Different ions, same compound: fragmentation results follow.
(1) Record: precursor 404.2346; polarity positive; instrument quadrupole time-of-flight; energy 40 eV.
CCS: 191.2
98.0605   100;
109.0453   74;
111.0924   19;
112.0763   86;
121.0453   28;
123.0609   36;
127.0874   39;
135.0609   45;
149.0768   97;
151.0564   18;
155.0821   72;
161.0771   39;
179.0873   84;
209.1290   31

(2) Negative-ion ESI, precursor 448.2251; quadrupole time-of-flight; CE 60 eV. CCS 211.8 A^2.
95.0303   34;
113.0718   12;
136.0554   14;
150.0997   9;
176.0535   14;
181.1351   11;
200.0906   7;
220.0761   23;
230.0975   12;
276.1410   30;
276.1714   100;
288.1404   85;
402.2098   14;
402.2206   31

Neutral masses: 403.2273 from 404.2346 as [M+H]+; 403.2269 from 448.2251 as [M+HCOO]-.
What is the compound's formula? C22H30FN3O3. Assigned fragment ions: from the [M+HCOO]- precursor, 402.2206 C22H29FN3O3-, 288.1404 C17H19FNO2-, 276.1714 C15H22N3O2-, 276.1410 C16H19FNO2-, 95.0303 C6H4F-. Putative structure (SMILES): O=C(NC1(c2ccc(F)cc2)CCOCC1)C1CCN(C(=O)N2CCCC2)CC1.
